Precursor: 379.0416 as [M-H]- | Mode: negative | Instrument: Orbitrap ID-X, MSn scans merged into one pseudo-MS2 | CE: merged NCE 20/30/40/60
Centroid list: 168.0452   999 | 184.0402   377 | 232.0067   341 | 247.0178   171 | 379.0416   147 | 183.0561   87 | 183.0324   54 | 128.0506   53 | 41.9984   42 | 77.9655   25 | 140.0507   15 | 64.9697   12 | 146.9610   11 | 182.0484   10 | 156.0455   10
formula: C16H16N2O5S2
groups: carboxylic acid, lactam, sulfonamide, thioether, benzene ring
smiles: CSCCC(NS(=O)(=O)c1ccc2c3c(cccc13)C(=O)N2)C(=O)O
